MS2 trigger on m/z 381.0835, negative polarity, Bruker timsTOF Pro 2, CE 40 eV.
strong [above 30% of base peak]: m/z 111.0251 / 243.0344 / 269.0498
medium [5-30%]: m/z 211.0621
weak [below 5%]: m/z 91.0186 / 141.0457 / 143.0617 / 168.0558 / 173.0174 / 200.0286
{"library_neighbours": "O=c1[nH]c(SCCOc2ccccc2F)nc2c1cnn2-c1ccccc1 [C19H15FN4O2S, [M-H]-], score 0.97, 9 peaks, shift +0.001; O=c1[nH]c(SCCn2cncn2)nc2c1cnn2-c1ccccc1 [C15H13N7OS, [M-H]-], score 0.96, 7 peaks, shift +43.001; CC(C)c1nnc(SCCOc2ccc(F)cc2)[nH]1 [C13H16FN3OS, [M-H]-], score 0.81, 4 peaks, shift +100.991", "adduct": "[M-H]-", "neutral_mass": "382.0900", "formula": "C19H15FN4O2S", "fragments": "269.0498 C13H9N4OS-, 243.0344 C11H7N4OS-, 211.0621 C11H7N4O-, 111.0251 C6H4FO-", "rdbe": "14", "smiles": "O=c1[nH]c(SCCOc2ccc(F)cc2)nc2c1cnn2-c1ccccc1", "name": "6-{[2-(4-fluorophenoxy)ethyl]sulfanyl}-1-phenyl-1H,4H,5H-pyrazolo[3,4-d]pyrimidin-4-one"}
